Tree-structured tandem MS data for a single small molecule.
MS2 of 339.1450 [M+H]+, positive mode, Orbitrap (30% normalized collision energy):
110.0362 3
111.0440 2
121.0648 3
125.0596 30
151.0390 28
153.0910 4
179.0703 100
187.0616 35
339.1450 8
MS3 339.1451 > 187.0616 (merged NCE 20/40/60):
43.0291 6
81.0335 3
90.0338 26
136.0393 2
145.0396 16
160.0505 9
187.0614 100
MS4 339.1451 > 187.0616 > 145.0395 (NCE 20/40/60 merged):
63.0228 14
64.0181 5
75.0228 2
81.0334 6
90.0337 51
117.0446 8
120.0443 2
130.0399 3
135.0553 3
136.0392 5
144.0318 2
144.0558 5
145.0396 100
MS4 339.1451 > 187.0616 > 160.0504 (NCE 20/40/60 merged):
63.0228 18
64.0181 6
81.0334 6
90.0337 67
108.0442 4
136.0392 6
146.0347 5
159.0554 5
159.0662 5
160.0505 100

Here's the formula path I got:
C18H19N4O3+ -(C9H12O2)-> C9H7N4O+ -(CH2N2)-> C8H5N2O+
C18H19N4O3+ -(C9H12O2)-> C9H7N4O+ -(CHN)-> C8H6N3O+
- Based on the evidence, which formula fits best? C18H18N4O3
- Compound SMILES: CCOc1ccc(C(=O)Nc2cccc(-c3ncn[nH]3)c2)cc1OC
